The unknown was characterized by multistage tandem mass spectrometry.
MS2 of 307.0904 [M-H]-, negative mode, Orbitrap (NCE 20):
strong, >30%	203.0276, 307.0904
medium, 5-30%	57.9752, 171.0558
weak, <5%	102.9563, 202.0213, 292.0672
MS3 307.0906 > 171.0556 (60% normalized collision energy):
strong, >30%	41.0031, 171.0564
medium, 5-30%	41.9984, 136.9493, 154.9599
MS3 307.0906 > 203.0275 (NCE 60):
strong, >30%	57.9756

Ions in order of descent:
C18H15N2OS- -(C8H8S)-> C10H7N2O-
C18H15N2OS- -(C8H8)-> C10H7N2OS-
What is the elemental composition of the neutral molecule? C18H16N2OS. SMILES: CC(Sc1nc(=O)cc(-c2ccccc2)[nH]1)c1ccccc1.
